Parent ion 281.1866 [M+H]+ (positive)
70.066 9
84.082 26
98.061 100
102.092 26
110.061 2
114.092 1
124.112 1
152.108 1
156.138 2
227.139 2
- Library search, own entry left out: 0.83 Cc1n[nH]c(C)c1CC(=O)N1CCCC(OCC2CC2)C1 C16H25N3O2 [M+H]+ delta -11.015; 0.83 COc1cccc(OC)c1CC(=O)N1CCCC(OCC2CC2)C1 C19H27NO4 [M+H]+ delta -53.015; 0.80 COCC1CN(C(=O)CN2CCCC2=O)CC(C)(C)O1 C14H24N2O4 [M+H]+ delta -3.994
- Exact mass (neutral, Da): 280.1787
- Formula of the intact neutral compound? C15H24N2O3
- Structure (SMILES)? O=C1CCCC(C(=O)N2CCC(OCC3CC3)CC2)N1
- MS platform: Bruker timsTOF Pro 2
- CE: 40 eV
- Collision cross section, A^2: 173.2
